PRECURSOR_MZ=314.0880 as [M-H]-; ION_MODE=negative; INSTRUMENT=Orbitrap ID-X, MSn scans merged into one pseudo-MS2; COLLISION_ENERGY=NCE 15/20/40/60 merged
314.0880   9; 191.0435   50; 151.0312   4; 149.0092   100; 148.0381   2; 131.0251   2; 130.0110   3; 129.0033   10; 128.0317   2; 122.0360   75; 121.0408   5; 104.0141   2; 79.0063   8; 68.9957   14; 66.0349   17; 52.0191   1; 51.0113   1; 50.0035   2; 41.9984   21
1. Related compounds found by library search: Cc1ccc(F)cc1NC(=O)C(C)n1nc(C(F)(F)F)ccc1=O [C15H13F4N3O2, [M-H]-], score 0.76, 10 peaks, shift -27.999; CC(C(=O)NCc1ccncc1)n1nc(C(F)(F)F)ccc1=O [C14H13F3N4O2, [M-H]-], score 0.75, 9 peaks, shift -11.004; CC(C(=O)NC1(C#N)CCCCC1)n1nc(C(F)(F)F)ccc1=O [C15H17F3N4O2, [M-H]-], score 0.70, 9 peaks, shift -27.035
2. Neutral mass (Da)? 315.0943
3. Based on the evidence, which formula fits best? C12H12F3N5O2
4. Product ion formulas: 191.0435 C7H6F3N2O-, 151.0312 C7H4FN2O-, 122.0360 C5H4N3O-, 121.0408 C6H5N2O-, 79.0063 C4HNO-, 68.9957 CF3-, 66.0349 C4H4N-, 41.9984 CNO-
5. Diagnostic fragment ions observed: 41.9984 = cyanate
6. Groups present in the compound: amide; pyrazole; trifluoromethyl
7. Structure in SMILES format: Cc1cc(NC(=O)C(C)n2nc(C(F)(F)F)ccc2=O)n[nH]1
